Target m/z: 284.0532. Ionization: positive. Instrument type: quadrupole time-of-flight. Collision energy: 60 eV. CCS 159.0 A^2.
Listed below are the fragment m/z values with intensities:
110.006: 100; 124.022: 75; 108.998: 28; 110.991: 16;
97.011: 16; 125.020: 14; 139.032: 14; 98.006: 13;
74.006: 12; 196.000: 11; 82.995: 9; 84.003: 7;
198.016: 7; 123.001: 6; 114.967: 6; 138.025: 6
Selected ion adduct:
[M+H]+
Elemental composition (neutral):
C11H13N3O2S2
Structure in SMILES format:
COC(=O)C(C)Sc1nnc(-c2cccs2)n1C
